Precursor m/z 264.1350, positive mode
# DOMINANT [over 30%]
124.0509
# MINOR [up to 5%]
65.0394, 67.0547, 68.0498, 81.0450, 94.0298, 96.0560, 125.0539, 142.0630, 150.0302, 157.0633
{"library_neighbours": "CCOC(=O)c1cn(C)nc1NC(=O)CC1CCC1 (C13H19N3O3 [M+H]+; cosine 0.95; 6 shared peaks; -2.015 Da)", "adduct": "[M+H]+", "neutral_mass": "263.1270", "candidate_formulas": "C13H17N3O3 (+2.8 ppm), C12H22ClNO3 (-4.2 ppm), C11H14FN7 (-6.6 ppm); 11 CHNOPSFCl formulas within 10 ppm", "formula": "C13H17N3O3", "groups": "ester, amide, pyrazole", "smiles": "Cn1cc(C(=O)OCC)c(NC(=O)C2CC=CC2)n1", "name": "ethyl 3-(cyclopent-3-ene-1-amido)-1-methyl-1H-pyrazole-4-carboxylate", "instrument": "Bruker timsTOF Pro 2", "collision_energy": "60 eV", "ccs": "159.6"}
